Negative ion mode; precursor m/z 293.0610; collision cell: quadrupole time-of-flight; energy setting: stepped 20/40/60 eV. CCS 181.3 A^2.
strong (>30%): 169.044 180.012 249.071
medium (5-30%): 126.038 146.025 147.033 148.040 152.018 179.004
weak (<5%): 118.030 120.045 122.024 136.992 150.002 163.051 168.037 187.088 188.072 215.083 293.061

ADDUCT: [M-H]-
FORMULA: C13H14N2O4S
PRECURSOR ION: C13H13N2O4S-
NEUTRAL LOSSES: CO2 (carbon dioxide) to 249.071
GROUPS: carboxylic acid, amide, furan, thiazole
SMILES: CC(C)c1ncc(C(=O)NCc2ccc(C(=O)O)o2)s1
NAME: 5-({[2-(propan-2-yl)-1,3-thiazol-5-yl]formamido}methyl)furan-2-carboxylic acid
